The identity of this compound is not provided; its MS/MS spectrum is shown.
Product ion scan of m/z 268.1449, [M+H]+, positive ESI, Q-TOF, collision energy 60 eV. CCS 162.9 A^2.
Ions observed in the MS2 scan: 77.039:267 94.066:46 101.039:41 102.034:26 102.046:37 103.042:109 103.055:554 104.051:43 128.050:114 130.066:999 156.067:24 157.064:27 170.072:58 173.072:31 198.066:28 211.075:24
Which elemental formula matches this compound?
C16H17N3O
Suggested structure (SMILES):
CCc1ccccc1-c1noc(C2(C#N)CCCC2)n1
